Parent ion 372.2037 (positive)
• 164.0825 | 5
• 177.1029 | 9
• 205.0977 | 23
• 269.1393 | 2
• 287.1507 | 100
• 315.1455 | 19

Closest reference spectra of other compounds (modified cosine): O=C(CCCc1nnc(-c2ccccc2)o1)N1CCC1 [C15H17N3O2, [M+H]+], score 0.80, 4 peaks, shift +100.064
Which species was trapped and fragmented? [M+H]+
Neutral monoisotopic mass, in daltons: 371.1957
Which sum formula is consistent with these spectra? C19H25N5O3
Annotated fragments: 315.1455 C16H19N4O3+, 287.1507 C15H19N4O2+, 205.0977 C11H13N2O2+
What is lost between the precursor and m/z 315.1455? C3H7N
What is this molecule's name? 5-[(4-methyl-1H-pyrazol-1-yl)methyl]-N-{1-[(prop-2-en-1-yl)carbamoyl]cyclohexyl}-1,2-oxazole-3-carboxamide
Resolved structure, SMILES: C=CCNC(=O)C1(NC(=O)c2cc(Cn3cc(C)cn3)on2)CCCCC1
Which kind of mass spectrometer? Bruker timsTOF Pro 2
Which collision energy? 20 eV
Collision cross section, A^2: 198.4
